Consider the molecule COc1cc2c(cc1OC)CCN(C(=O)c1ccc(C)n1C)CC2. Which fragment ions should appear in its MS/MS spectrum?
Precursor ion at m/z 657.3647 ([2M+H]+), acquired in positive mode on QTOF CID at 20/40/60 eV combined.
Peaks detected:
S over 30%: 122.060,144.044,216.067,329.185 | M 5 to 30%: 234.113 | W up to 5%: 103.053,145.042
Collision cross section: 250.6
